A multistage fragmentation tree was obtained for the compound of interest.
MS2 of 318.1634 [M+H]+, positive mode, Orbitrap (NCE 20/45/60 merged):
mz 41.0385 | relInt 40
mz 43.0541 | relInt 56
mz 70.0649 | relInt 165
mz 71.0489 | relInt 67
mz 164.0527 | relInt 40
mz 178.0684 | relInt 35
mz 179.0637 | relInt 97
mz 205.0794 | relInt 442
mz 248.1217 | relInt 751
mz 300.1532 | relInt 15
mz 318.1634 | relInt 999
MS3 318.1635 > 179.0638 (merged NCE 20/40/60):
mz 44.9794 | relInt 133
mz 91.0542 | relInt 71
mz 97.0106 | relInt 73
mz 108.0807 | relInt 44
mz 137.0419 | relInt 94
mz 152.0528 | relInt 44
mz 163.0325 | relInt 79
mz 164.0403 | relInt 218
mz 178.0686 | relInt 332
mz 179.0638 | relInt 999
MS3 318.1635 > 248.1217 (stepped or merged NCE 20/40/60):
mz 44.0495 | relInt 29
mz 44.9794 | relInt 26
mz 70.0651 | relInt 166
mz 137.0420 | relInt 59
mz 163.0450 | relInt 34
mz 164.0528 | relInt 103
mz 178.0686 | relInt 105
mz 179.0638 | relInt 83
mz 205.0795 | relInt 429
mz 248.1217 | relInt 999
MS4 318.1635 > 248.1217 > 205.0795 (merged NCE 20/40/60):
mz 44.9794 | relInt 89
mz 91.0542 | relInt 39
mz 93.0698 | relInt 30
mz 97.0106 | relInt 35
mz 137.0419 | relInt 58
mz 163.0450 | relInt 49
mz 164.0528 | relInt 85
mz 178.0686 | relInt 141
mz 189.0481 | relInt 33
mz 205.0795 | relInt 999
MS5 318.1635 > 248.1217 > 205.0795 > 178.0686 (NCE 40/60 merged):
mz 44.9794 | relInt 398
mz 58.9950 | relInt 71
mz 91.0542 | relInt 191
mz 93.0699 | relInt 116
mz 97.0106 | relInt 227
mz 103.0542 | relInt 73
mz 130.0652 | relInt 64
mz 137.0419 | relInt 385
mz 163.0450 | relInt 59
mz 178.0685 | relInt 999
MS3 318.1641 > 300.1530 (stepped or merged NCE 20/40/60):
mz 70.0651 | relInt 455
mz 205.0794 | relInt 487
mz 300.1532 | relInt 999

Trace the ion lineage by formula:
C17H24N3OS+ -(C8H13NO)-> C9H11N2S+
C17H24N3OS+ -(C4H6O)-> C13H18N3S+ -(C2H5N)-> C11H13N2S+ -(CHN)-> C10H12NS+
C17H24N3OS+ -(H2O)-> C17H22N3S+
Question: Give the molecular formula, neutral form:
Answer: C17H23N3OS
Question: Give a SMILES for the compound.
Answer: CCCC(=O)N1CCN(c2nc3cc(C)cc(C)c3s2)CC1
